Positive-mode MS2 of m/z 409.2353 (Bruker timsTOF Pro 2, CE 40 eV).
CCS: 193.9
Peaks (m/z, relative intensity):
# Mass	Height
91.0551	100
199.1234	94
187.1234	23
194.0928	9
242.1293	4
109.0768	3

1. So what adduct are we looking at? [M+H]+
2. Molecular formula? C22H28N6O2
3. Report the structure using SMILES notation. c1(C2CCCN(C(=O)NCc3c(C)nn(Cc4ccccc4)c3C)C2)nc(C)no1
